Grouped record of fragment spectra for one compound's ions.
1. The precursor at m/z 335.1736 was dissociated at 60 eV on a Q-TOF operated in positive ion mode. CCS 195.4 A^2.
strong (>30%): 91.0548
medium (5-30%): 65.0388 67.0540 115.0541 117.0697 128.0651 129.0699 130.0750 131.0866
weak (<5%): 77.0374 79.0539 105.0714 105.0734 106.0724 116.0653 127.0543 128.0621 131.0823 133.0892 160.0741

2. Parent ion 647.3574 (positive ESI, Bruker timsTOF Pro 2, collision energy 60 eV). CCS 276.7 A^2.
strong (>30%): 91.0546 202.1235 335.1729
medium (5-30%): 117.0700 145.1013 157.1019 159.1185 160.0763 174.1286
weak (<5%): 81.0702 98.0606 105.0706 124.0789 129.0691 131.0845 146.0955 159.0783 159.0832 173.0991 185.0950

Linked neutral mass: 312.1844 from 335.1736 as [M+Na]+; 312.1841 from 647.3574 as [2M+Na]+
FORMULA: C19H24N2O2
FRAGMENTS: from the [M+Na]+ precursor, 131.0866 C10H11+; 117.0697 C9H9+; 115.0541 C9H7+; 91.0548 C7H7+; 65.0388 C5H5+
SMILES: CC(C)c1cc(C(=O)N2CCC(c3ccccc3)CC2C)no1
